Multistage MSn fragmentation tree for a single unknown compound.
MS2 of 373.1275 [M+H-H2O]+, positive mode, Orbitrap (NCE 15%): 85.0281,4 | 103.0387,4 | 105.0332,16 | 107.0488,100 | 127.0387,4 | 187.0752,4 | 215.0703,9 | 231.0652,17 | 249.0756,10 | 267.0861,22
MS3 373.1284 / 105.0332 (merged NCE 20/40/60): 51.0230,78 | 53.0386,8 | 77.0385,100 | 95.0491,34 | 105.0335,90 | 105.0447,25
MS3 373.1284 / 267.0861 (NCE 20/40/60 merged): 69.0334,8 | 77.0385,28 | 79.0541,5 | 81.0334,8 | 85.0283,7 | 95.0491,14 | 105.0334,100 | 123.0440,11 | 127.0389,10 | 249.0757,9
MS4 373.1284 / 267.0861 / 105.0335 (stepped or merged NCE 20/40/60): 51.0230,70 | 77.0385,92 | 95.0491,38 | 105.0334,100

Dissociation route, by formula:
C20H21O7+, minus C13H16O6 gives C7H5O+
C20H21O7+, minus C7H6O gives C13H15O6+, minus C6H10O5 gives C7H5O+
1. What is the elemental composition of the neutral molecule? C20H22O8
2. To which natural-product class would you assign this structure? Shikimates and Phenylpropanoids / Phenolic acids (C6-C1) / Simple phenolic acids
3. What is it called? Populin
4. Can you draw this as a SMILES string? O=C(OCC1OC(Oc2ccccc2CO)C(O)C(O)C1O)c1ccccc1
5. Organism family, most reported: Salicaceae
